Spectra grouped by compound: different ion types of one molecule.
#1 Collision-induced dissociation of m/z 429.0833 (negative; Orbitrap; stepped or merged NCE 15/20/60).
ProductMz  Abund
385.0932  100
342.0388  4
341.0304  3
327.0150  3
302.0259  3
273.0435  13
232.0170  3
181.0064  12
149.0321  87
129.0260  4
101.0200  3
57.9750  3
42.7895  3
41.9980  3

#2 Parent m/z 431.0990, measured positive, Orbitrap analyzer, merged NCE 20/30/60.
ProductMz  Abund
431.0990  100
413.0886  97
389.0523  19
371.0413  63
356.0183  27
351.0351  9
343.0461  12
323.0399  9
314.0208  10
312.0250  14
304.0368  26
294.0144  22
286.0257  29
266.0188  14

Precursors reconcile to 430.0906 from 429.0833 as [M-H]-, 430.0917 from 431.0990 as [M+H]+.
1. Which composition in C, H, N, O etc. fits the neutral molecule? C17H17F3N4O4S
2. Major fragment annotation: from the [M+H]+ precursor, 413.0886 C17H16F3N4O3S+, 389.0523 C14H12F3N4O4S+
3. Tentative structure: Cc1[nH]nc(C(F)(F)F)c1Cc1sc2c(c1C(=O)O)c(=O)n(C)c(=O)n2C(C)C
